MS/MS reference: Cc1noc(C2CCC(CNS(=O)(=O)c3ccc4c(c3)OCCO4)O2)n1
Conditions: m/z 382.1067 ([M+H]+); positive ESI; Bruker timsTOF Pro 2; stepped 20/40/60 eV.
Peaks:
77.0396 (3, C6H5+), 79.0188 (3, C5H3O+), 82.0662 (4, C5H8N+), 107.0134 (63, C6H3O2+), 135.0448 (100, C8H7O2+), 149.0720 (5, C8H9N2O+), 151.0398 (17), 163.0512 (8, C8H7N2O2+), 166.0984 (10, C8H12N3O+), 167.0820 (5, C8H11N2O2+), 182.0932 (2, C8H12N3O2+), 183.0118 (15, C8H7O3S+), 199.0068 (46, C8H7O4S+), 246.0550 (17), 364.0967 (2, C16H18N3O5S+), 382.1073 (92, C16H20N3O6S+)
